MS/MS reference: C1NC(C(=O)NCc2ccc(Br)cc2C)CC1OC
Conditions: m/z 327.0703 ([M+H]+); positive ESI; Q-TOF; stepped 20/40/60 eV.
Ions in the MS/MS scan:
abundant [> 30 %] | 100.077, 182.981, 327.071
less abundant [5–30 %] | 68.051, 103.055, 104.063, 282.050
low abundance [≤ 5 %] | 78.048
CCS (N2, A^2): 173.8
